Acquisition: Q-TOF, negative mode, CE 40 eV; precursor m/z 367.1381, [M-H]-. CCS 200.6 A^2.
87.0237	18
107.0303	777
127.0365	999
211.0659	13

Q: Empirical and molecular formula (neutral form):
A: C20H18F2N4O
Q: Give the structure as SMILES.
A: Cc1cc(F)c(C(=O)Nc2ccc(-c3nnc4n3CCCC4)cc2)c(F)c1
